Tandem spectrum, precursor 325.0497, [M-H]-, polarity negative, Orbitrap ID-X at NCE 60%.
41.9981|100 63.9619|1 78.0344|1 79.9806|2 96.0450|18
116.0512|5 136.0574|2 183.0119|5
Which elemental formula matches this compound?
C11H16F2N2O3S2
Which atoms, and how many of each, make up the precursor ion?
C11H15F2N2O3S2-
Determine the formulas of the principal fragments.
116.0512 C5H7FNO-, 96.0450 C5H6NO-, 41.9981 CNO-
Diagnostic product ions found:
41.9981 = cyanate
Molecular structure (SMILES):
Cc1ncsc1CCS(=O)(=O)NC(=O)C(C)C(C)(F)F
